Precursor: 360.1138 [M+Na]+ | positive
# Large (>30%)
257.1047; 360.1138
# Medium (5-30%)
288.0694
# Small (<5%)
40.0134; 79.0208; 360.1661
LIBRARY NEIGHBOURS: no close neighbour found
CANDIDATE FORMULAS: C11H20F5N3OS (-0.4 ppm), C17H21FNO3P (+0.8 ppm), C19H19N3OS (-0.9 ppm), C21H20ClNO (+3.7 ppm); 28 CHNOPSFCl formulas within 5 ppm
FORMULA: C19H19N3OS
PRECURSOR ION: C19H19N3NaOS+
SMILES: CNC(=O)CSc1ncc(-c2ccccc2)n1-c1ccccc1C
INSTRUMENT: Orbitrap ID-X, MSn scans merged into one pseudo-MS2
COLLISION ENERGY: merged NCE 20/30/40/60
